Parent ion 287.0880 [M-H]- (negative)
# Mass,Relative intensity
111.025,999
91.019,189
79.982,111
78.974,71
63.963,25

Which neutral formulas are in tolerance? C12H17FN2O3S (+3.1 ppm), C8H16N8S2 (+4.7 ppm), C7H18ClFN6OS (+6.0 ppm), C11H20Cl2F2N2 (-6.5 ppm); 44 CHNOPSFCl formulas within 10 ppm. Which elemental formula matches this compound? C12H17FN2O3S. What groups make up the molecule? tertiary amine; sulfonamide; benzene ring; pyrrolidine; aryl fluoride. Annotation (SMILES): NS(=O)(=O)C1CCN(CCOc2ccc(F)cc2)C1. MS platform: Bruker timsTOF Pro 2. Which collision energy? 60 eV. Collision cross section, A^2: 167.1.
